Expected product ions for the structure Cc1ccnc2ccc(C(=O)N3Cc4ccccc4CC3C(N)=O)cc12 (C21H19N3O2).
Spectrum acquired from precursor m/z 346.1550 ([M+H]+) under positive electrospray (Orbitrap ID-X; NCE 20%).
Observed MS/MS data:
170.0601; 152 | 172.0758; 29 | 346.1547; 999
